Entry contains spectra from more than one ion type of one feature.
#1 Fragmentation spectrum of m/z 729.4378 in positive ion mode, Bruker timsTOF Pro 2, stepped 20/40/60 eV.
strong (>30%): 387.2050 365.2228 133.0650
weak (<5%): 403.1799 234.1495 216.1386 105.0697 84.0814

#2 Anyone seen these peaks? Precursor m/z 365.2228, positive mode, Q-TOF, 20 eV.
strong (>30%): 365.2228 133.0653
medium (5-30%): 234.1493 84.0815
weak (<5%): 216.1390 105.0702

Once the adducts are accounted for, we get 364.2153 from 729.4378 as [2M+H]+; 364.2155 from 365.2228 as [M+H]+.
- Which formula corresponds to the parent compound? C23H28N2O2
- Formula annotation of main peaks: from the [2M+H]+ precursor, 365.2228 C23H29N2O2+; 133.0650 C9H9O+; 105.0697 C8H9+; 84.0814 C5H10N+
- Structure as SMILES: c1(C)c(C)cccc1C(=O)NC1(C)CCN(C(=O)c2cccc(C)c2C)C1
